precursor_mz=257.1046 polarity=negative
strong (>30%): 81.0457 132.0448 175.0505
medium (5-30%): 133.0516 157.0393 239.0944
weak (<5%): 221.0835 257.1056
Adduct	[M-H]-
Formula	C13H14N4O2
Fragments	175.0505 C9H7N2O2-; 132.0448 C8H6NO-; 81.0457 C4H5N2-
Rdbe	9
Smiles	Cc1ccc(C(N)=O)cc1NC(=O)c1ccnn1C
Instrument	Bruker timsTOF Pro 2
Collision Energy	40 eV
Ccs	160.4
